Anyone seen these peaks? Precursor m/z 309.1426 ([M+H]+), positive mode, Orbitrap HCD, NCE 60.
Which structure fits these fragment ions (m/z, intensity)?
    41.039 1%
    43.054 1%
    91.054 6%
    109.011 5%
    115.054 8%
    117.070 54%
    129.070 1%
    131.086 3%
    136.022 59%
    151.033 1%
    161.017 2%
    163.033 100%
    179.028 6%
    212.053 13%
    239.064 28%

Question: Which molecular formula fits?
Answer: C19H20N2S
Question: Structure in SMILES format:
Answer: CC(C)C1CN2C(=NC1c1ccccc1)Sc1ccccc12
